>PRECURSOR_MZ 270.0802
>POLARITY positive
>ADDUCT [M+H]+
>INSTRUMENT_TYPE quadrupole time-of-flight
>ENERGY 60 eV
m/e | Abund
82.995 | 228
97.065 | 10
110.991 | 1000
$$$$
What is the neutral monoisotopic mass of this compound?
269.0722
Identify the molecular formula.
C12H15NO4S
Fragment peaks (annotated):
110.991 C5H3OS+, 82.995 C4H3S+
Double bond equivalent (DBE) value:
6
SMILES:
O=C(NCC1(C(=O)O)CCOCC1)c1ccsc1
